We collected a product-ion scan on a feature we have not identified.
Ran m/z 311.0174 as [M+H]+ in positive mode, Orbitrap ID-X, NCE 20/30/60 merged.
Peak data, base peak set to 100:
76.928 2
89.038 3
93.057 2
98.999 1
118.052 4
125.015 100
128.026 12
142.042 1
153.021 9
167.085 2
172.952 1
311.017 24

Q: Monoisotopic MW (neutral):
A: 310.0098
Q: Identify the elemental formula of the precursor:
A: C14H13Cl2N2S+
Q: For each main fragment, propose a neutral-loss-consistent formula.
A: 128.026 C6H7ClN+, 125.015 C7H6Cl+, 89.038 C7H5+
Q: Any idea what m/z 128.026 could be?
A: C6H7ClN+
Q: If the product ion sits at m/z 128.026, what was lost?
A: C8H6ClNS
Q: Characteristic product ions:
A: 125.015 = chlorobenzyl
Q: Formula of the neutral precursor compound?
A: C14H12Cl2N2S
Q: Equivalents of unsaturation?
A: 9
Q: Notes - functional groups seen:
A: aniline nitrogen; benzene ring; aryl chloride
Q: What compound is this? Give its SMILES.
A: N(C(=S)NCc1cccc(Cl)c1)c1ccc(Cl)cc1
